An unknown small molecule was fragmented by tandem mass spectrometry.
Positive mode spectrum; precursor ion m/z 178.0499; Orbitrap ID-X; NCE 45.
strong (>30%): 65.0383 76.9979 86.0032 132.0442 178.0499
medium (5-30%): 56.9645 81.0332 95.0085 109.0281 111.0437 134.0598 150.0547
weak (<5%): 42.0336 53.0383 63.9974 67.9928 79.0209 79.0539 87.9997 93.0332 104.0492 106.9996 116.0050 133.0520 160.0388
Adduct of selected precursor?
[M+H]+
Formula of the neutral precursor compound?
C9H7NO3
SMILES:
Cc1nc2cc(C(=O)O)ccc2o1
